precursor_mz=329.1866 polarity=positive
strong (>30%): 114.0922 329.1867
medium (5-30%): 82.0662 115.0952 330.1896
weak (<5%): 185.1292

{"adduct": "[M+H]+", "formula": "C19H24N2O3", "fragments": "114.0922 C6H12NO+; 82.0662 C5H8N+", "smiles": "COC1CC(C(=O)NCCOc2ccc3ccccc3c2)N(C)C1", "instrument": "Bruker timsTOF Pro 2", "collision_energy": "20 eV", "ccs": "176.8"}
